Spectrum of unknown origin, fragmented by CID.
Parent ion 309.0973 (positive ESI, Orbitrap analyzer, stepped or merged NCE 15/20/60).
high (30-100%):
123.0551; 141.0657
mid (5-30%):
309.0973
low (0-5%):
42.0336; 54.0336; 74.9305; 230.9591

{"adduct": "[M+H]+", "precursor_ion": "C11H13F4N4O2+", "formula": "C11H12F4N4O2", "rdbe": "6", "groups": "amide, alcohol, pyrazole", "smiles": "Cc1cc(C(=O)N2N=C(C(F)F)CC2(O)C(F)F)nn1C", "name": "[3,5-bis(difluoromethyl)-5-hydroxy-4,5-dihydro-1H-pyrazol-1-yl](1,5-dimethyl-1H-pyrazol-3-yl)methanone"}
